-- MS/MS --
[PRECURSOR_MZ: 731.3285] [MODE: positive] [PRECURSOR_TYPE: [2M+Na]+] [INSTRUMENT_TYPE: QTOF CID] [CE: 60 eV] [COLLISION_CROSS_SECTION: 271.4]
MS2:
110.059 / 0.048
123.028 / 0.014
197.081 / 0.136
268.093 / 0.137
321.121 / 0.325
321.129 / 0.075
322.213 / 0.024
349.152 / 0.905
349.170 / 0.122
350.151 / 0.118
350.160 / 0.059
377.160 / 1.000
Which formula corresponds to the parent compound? C19H22N4O3
From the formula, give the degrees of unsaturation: 11
Top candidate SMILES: C1(c2cn(C3CC(C(=O)O)CC3NC(=O)c3ccc(C)cc3)nn2)CC1
